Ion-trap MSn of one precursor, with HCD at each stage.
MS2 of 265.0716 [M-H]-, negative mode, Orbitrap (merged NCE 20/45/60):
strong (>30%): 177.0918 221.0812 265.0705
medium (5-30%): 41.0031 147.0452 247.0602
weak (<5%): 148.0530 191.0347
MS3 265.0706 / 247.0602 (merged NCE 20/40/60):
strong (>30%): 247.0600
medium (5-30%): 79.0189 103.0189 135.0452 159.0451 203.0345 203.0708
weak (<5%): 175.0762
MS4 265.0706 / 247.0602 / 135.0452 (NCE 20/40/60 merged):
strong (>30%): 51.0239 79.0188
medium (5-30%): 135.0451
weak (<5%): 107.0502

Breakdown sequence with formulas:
C13H13O6-, minus H2O gives C13H11O5-, minus C5H4O3 gives C8H7O2-
1. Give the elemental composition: C13H14O6
2. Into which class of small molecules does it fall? Benzoic acids and derivatives
3. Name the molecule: Dihydrocitrinone
4. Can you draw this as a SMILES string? Cc1c(O)c(C(=O)O)c(O)c2c1C(C)C(C)OC2=O
